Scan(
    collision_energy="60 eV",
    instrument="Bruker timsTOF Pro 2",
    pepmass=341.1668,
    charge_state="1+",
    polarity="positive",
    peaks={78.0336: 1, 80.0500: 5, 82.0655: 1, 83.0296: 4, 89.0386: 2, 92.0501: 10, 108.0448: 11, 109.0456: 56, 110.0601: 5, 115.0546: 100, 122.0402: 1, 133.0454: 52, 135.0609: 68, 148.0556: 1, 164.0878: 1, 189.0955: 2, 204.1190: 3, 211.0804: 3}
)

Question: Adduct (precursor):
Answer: [M+H]+
Question: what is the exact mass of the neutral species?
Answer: 340.1587
Question: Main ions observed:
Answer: 135.0609 C9H8F+, 133.0454 C9H6F+, 115.0546 C9H7+, 109.0456 C7H6F+, 108.0448 C6H6NO+
Question: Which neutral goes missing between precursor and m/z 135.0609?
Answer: C11H14N2O2
Question: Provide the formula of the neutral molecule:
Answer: C20H21FN2O2
Question: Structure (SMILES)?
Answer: O=C(N1CCC(OCc2ccncc2)C1)C1(c2cccc(F)c2)CC1
